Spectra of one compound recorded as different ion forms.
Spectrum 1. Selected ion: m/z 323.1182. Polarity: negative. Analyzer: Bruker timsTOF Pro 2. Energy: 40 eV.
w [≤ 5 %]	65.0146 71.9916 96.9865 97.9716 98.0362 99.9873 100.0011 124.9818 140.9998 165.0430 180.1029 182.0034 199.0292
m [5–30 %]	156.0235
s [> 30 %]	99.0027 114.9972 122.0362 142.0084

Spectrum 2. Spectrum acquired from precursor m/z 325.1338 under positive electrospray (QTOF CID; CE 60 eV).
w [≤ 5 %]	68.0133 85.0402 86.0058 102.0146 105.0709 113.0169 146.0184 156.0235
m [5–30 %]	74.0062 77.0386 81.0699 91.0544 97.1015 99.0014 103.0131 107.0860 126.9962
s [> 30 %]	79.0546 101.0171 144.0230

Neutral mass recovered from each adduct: 324.1255 from 323.1182 as [M-H]-, 324.1265 from 325.1338 as [M+H]+.
What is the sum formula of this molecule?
C14H20N4O3S
Interpreted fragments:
from the [M+H]+ precursor, 144.0230 C4H6N3OS+, 126.9962 C4H3N2OS+, 101.0171 C3H5N2S+, 81.0699 C6H9+, 79.0546 C6H7+
Give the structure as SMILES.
NC(=O)c1cnc(NC(=O)CNC(=O)CCC2CCCC2)s1
